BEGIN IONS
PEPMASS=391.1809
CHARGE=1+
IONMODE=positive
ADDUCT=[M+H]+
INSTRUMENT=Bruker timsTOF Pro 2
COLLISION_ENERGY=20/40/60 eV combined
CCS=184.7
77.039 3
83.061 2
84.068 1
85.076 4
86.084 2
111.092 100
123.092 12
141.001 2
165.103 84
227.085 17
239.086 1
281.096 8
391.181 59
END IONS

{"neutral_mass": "390.1726", "fragments": "281.096 C13H17N2O3S+; 165.103 C9H13N2O+; 123.092 C7H11N2+; 111.092 C6H11N2+; 85.076 C4H9N2+", "diagnostic_ions": "77.039 = phenyl", "formula": "C19H26N4O3S", "rdbe": "9", "groups": "amide, sulfonamide, benzene ring, piperazine, pyrazole", "smiles": "c1(C)c(C)c(C)nn1CCC(=O)N1CCN(S(=O)(=O)c2ccccc2)CC1"}
